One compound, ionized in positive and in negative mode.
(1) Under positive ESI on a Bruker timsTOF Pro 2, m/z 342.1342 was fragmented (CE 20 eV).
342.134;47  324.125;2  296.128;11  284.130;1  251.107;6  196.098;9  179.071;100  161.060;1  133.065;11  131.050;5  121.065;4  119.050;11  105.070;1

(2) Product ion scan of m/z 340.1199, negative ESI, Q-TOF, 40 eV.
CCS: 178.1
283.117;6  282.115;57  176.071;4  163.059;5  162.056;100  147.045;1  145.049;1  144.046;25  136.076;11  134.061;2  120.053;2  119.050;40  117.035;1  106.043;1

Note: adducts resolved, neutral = 341.1269 from 342.1342 as [M+H]+, 341.1272 from 340.1199 as [M-H]-.
Formula	C19H19NO5
Fragments	from the [M+H]+ precursor, 296.128 C18H18NO3+, 196.098 C10H14NO3+, 179.071 C10H11O3+, 133.065 C9H9O+, 119.050 C8H7O+
Name	2-(4-{2-[(2,3-dihydro-1-benzofuran-2-yl)formamido]ethyl}phenoxy)acetic acid
Smiles	c12ccccc1CC(C(=O)NCCc1ccc(OCC(=O)O)cc1)O2
